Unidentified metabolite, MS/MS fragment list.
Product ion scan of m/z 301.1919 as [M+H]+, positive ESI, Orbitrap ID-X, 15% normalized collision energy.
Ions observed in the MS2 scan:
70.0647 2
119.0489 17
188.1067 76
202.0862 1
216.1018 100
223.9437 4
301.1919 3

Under [M+H]+, neutral M equals 301.1919 - 1.0073 = 300.1846 Da.
Neutral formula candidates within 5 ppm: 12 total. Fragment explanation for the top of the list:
C11H24N8S +0.5 ppm, 51%
C9H26FN6O2P +2.4 ppm, 89%
C18H24N2O2 +2.8 ppm, 98%
C8H22F2N8O2 +4.1 ppm, 89%
Taking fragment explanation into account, C18H24N2O2 ranks highest (+2.8 ppm; RDBE 8).
Here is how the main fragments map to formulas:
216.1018 C13H14NO2+, loss of C5H11N
188.1067 C12H14NO+, loss of C6H11NO
119.0489 C8H7O+, loss of C10H18N2O
Explained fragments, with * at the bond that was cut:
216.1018 *C(=O)C1CCCN1C(=O)c1ccc(C)cc1
188.1067 *C1CCCN1C(=O)c1ccc(C)cc1
119.0489 *C(=O)c1ccc(C)cc1
Record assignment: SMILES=Cc1ccc(C(=O)N2CCCC2C(=O)NC2CCCC2)cc1; formula=C18H24N2O2
